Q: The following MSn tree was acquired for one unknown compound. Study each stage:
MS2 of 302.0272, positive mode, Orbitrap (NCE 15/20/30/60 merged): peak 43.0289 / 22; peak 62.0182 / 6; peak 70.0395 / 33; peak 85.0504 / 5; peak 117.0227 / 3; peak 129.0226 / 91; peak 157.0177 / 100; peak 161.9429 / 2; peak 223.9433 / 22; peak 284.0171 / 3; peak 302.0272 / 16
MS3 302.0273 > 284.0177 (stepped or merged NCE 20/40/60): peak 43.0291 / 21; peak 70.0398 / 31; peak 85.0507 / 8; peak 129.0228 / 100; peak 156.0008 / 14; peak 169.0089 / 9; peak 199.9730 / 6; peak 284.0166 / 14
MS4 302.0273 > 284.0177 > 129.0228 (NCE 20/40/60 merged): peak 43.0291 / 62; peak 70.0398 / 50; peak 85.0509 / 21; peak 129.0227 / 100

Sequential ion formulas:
C10H10ClFN5OS+ -(H2O)-> C10H8ClFN5S+ -(C7H3ClFN)-> C3H5N4S+
Selected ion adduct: [M+H]+
Identify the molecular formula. C10H9ClFN5OS
Compound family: Benzenoids > Benzene and substituted derivatives > Anilides
Report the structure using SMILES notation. N(C(=O)CSc1n[nH]c(N)n1)c1ccc(F)c(Cl)c1
